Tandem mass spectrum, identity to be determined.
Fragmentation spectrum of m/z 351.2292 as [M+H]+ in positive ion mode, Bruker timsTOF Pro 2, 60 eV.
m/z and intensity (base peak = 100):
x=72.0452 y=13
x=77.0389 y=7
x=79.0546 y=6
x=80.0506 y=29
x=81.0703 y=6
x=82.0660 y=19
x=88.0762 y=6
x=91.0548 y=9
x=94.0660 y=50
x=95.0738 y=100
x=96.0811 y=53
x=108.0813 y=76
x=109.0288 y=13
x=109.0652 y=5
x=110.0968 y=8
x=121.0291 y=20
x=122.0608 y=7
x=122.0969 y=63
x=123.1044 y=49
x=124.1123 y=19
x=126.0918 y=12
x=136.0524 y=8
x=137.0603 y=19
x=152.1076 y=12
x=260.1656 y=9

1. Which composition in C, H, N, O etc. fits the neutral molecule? C19H30N2O4
2. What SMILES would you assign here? CCOc1ccccc1OCCN1CCCC(O)(CC(=O)N(C)C)C1
